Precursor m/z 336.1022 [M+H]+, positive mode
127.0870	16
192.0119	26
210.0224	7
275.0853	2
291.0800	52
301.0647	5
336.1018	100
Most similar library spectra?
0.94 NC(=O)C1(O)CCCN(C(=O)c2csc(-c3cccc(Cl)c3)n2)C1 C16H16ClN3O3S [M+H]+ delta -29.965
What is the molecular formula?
C15H17N3O4S
Detected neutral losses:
CH3NO (formamide (or NH3 + CO)) to 291.0800
Which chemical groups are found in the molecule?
amide, alcohol, piperidine, furan, thiazole
Best-matching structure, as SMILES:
Cc1ccc(-c2nc(C(=O)N3CCCC(O)(C(N)=O)C3)cs2)o1
Can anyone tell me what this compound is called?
3-hydroxy-1-[2-(5-methylfuran-2-yl)-1,3-thiazole-4-carbonyl]piperidine-3-carboxamide
MS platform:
Bruker timsTOF Pro 2
Energy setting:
20 eV
